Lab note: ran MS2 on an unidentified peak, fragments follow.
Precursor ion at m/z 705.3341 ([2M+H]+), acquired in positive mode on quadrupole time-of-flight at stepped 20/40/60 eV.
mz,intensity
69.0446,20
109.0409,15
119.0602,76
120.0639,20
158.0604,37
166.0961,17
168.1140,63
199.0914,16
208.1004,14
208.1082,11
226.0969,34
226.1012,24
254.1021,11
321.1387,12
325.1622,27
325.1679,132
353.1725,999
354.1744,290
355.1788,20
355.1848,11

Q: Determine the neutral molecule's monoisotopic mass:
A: 352.1648
Q: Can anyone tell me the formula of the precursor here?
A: C36H41N12O4+
Q: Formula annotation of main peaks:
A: 353.1725 C18H21N6O2+; 226.0969 C13H12N3O+; 168.1140 C8H14N3O+; 119.0602 C7H7N2+
Q: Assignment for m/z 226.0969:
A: C13H12N3O+
Q: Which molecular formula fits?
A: C18H20N6O2
Q: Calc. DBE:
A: 12
Q: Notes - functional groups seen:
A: amide; methoxy; benzene ring; pyrrolidine; imidazole
Q: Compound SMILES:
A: c1(C(=O)N2CC(OC)CC2c2ncc[nH]2)cn(-c2ccccc2C)nn1
